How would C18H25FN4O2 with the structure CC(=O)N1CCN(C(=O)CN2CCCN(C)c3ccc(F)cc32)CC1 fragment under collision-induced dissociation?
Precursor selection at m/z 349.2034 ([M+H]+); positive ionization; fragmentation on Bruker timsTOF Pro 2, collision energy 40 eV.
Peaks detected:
peaks <- data.frame(mz = c(165.0829, 193.1142, 180.1059, 151.0669, 152.0739, 178.0895),
  relInt = c(100, 41, 18, 11, 7, 4))
